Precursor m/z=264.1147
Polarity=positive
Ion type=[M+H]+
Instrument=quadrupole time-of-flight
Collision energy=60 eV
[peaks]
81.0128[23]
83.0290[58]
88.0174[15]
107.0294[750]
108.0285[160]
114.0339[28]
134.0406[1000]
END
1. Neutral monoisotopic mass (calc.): 263.1070
2. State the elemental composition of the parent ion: C13H15FN3O2+
3. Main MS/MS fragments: 134.0406 C8H5FN+; 107.0294 C7H4F+
4. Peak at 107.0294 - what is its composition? C7H4F+
5. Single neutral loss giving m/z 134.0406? C5H10N2O2
6. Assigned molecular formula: C13H14FN3O2
7. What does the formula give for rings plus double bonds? 8
8. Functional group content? amide, tertiary amine, nitrile, benzene ring, morpholine, aryl fluoride
9. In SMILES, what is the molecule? N#Cc1cc(F)ccc1CN1CCOCC1C(N)=O
10. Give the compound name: 4-[(2-cyano-4-fluorophenyl)methyl]morpholine-3-carboxamide
